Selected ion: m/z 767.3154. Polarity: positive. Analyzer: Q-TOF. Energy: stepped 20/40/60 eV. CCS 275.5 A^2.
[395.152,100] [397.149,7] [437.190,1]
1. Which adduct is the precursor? [2M+Na]+
2. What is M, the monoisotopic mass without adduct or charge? 372.1620
3. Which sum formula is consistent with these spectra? C19H24N4O2S
